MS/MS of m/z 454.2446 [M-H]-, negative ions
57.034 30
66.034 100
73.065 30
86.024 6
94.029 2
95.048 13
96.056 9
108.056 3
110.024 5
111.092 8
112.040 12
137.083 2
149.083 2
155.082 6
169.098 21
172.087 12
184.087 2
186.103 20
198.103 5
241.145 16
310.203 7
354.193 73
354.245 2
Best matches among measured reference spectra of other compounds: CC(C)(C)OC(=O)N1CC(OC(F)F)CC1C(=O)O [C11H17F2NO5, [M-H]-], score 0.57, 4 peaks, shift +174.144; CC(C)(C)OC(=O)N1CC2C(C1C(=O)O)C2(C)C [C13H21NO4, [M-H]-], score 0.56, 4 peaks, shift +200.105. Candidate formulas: C17H38FN7O2S2 (+1.4 ppm), C24H33N5O4 (-3.0 ppm), C21H42FNO4S2 (-4.5 ppm); 44 CHNOPSFCl formulas within 5 ppm. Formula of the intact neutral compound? C24H33N5O4. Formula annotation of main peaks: 354.193 C19H24N5O2-; 186.103 C11H12N3-; 169.098 C8H13N2O2-; 112.040 C5H6NO2-; 95.048 C4H5N3-; 73.065 C4H9O-; 66.034 C4H4N-; 57.034 C3H5O-. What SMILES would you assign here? Cc1cc(N2CCN(C3CC(C(=O)O)N(C(=O)OC(C)(C)C)C3)CC2)n(-c2ccccc2)n1. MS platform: Orbitrap ID-X. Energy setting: 60% (normalized).
